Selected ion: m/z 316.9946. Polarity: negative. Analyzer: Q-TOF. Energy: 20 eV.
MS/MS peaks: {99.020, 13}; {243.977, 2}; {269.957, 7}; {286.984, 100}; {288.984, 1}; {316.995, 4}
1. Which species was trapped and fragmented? [M-H]-
2. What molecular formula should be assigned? C11H12BrFN2O3
3. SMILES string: N(C(=O)c1cc(F)cc(Br)c1C)C(CO)C(N)=O
